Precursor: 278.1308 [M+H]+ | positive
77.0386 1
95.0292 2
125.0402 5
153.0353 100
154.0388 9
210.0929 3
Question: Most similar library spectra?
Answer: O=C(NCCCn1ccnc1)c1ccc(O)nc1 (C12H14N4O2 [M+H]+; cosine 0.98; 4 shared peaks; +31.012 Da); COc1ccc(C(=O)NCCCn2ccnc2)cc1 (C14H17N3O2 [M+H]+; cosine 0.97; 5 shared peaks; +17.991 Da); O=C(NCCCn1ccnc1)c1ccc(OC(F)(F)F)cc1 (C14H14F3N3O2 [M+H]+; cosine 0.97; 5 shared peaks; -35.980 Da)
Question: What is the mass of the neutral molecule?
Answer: 277.1227
Question: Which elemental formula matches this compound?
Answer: C14H16FN3O2
Question: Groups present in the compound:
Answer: amide; methoxy; benzene ring; imidazole; aryl fluoride
Question: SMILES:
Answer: c1cc(C(=O)NCCCn2ccnc2)cc(F)c1OC
Question: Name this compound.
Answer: 3-fluoro-N-[3-(1H-imidazol-1-yl)propyl]-4-methoxybenzamide
Question: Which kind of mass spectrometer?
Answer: Bruker timsTOF Pro 2
Question: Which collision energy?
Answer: 40 eV
Question: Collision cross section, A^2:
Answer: 166.7
